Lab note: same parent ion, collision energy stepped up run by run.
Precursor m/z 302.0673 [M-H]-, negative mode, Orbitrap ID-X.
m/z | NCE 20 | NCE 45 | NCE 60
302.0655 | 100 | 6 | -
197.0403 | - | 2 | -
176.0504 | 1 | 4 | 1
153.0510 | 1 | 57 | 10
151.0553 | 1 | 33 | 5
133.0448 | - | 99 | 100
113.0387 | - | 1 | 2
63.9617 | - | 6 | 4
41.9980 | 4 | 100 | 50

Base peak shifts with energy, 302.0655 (C13H14F2NO3S-) first, then 133.0448 (C9H6F-) at the top of the ramp.
Which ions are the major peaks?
153.0510 C9H7F2-; 133.0448 C9H6F-; 41.9980 CNO-
Chemical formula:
C13H15F2NO3S
Write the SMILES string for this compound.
c1(F)cc(F)c(C(=O)NS(=O)(=O)CCC)cc1C1CC1
